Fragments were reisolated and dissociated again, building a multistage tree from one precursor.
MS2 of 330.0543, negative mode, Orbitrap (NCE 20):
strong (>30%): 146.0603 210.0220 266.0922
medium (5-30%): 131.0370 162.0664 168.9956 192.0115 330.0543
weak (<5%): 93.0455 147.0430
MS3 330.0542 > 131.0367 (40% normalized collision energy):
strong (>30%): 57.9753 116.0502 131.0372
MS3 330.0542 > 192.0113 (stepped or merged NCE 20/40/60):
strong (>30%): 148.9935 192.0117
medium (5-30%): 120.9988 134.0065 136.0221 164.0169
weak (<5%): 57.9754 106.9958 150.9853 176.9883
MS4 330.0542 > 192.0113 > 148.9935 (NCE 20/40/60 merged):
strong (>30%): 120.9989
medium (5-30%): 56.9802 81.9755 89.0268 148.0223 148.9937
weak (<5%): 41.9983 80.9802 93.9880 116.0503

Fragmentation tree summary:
C15H12N3O4S- -(C7H7N2O3S)-> C8H5NO-
C15H12N3O4S- -(C6H6N2O2)-> C9H6NO2S- -(C2H3O)-> C7H3NOS-
Ionized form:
[M-H]-
Q: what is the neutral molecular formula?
C15H13N3O4S
Please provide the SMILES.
CN1C(C(=O)Nc2ccccn2)=C(O)c2ccccc2S1(=O)=O
What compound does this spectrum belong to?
piroxicam
